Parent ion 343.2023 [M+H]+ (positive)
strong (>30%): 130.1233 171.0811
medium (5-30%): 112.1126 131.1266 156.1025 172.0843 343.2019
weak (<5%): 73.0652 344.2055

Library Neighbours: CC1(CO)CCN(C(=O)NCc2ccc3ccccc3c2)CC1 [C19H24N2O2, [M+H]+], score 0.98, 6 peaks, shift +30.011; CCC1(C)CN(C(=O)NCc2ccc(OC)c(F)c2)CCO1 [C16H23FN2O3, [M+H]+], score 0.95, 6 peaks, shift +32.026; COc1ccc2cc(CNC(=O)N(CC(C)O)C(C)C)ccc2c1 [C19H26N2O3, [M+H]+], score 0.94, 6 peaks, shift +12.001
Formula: C20H26N2O3
Fragments: 171.0811 C12H11O+; 156.1025 C8H14NO2+; 130.1233 C7H16NO+; 112.1126 C7H14N+
Rdbe: 9
Smiles: COc1ccc2cc(CNC(=O)N(CCCCO)C3CC3)ccc2c1
Instrument: Bruker timsTOF Pro 2
Collision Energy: 20 eV
Ccs: 188.9
